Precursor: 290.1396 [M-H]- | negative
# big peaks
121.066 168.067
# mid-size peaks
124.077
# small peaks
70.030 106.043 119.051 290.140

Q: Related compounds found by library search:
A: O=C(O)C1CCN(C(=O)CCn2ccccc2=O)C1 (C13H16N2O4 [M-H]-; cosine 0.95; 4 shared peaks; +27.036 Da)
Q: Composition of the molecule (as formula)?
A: C16H21NO4
Q: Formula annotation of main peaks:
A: 168.067 C8H10NO3-; 124.077 C7H10NO-; 121.066 C8H9O-
Q: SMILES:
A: Cc1cccc(OCCC(=O)N2CCC(C(=O)O)C2)c1C
Q: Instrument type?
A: Bruker timsTOF Pro 2
Q: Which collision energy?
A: stepped 20/40/60 eV
Q: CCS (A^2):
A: 175.8
